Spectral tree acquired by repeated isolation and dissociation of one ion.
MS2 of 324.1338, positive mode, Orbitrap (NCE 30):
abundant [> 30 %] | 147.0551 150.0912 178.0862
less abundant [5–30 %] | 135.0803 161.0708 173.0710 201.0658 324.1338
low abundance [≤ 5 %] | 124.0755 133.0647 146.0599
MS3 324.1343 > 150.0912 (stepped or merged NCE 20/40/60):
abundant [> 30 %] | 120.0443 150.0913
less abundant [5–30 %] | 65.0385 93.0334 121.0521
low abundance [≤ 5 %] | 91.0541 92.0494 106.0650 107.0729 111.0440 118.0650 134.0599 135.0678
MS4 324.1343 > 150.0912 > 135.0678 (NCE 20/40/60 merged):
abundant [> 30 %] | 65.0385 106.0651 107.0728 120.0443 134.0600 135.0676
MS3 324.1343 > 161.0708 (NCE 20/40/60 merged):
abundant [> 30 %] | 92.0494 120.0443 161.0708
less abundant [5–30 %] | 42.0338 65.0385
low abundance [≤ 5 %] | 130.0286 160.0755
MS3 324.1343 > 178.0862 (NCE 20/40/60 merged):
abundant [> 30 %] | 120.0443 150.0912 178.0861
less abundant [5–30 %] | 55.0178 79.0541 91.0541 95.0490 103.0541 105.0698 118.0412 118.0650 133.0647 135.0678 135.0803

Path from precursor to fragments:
C18H18N3O3+ -(C9H6N2O2)-> C9H12NO+ -(CH3)-> C8H9NO+
C18H18N3O3+ -(C9H9NO2)-> C9H9N2O+
C18H18N3O3+ -(C8H6N2O)-> C10H12NO2+
ADDUCT: [M+H]+
FORMULA: C18H17N3O3
SMILES: COc1ccccc1NC(=O)C(C)n1cnc2ccccc2c1=O
